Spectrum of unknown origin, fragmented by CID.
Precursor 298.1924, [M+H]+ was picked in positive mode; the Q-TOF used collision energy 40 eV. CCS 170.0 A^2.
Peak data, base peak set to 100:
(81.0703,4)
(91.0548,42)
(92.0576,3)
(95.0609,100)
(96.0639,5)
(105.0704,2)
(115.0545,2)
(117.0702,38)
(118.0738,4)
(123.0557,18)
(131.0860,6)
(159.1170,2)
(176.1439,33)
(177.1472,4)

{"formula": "C18H23N3O", "smiles": "Cc1cc(CC(=O)N2CCCC2CCc2ccccc2)n[nH]1", "name": "2-(5-methyl-1H-pyrazol-3-yl)-1-[2-(2-phenylethyl)pyrrolidin-1-yl]ethan-1-one"}
